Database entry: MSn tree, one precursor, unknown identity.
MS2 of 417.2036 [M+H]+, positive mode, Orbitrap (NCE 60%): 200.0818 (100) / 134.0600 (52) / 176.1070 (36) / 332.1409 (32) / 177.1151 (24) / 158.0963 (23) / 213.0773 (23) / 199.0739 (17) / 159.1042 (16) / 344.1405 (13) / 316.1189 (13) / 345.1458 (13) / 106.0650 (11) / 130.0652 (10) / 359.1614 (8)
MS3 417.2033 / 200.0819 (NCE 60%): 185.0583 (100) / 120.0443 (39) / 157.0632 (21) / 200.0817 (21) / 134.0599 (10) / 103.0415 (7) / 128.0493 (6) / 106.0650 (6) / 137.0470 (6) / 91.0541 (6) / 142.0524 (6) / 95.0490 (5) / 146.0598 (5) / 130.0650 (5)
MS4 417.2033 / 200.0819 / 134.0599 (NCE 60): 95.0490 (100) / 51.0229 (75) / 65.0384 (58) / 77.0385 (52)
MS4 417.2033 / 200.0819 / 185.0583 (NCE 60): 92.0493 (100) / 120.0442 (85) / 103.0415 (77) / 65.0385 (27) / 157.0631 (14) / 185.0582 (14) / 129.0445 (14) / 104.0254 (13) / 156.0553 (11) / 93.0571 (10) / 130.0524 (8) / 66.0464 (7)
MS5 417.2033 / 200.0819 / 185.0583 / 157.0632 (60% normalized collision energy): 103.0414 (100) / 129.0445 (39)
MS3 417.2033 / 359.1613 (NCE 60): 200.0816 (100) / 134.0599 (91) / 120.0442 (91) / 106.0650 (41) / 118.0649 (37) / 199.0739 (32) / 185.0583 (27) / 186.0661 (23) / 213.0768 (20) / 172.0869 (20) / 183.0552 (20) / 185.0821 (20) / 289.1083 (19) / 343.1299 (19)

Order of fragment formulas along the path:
C23H25N6O2+, minus C3H6O gives C20H19N6O+
FORMULA	C23H24N6O2
CLASS	Phenylpiperidines
NAME	XMD16-5
SMILES	CN1c2ccccc2C(=O)Nc2cnc(Nc3ccc(N4CCC(O)CC4)cc3)nc21
